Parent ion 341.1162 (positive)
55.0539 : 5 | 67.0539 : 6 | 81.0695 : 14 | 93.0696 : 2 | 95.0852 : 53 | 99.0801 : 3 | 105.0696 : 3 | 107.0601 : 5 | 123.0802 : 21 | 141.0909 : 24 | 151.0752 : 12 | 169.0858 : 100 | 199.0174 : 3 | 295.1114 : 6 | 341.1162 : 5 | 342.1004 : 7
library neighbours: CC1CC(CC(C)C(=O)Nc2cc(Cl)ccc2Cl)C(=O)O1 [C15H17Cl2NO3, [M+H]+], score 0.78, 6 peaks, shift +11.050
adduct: [M+H]+
formula: C15H20N2O5S
fragments: 295.1114 C14H19N2O3S+, 169.0858 C9H13O3+, 151.0752 C9H11O2+, 141.0909 C8H13O2+, 123.0802 C8H11O+, 95.0852 C7H11+, 81.0695 C6H9+, 67.0539 C5H7+
smiles: CC1(C)CC(CCC(=O)Nc2ccc(S(N)(=O)=O)cc2)C(=O)O1
instrument: Orbitrap ID-X
collision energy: NCE 15/20/60 merged
